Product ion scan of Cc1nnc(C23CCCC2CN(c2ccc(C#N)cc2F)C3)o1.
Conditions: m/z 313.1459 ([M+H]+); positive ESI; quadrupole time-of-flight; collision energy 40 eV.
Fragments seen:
strong (>30%): 165.103 [C9H13N2O+] 109.066
medium (5-30%): 227.098 [C14H12FN2+] 149.051 [C8H6FN2+] 137.071 [C7H9N2O+] 122.097 111.056 [C5H7N2O+] 81.070 [C6H9+]
CCS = 173.8
